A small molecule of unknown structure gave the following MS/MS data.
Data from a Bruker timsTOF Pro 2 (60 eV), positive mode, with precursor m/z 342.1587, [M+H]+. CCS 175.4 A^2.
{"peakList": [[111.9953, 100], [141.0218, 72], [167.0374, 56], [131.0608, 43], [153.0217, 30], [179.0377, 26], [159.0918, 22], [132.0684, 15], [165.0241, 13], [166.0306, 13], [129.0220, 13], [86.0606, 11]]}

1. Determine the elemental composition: C16H24ClN3O3
2. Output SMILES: CN(C)C(=O)COCC1CN(c2ncccc2Cl)CC(C)(C)O1
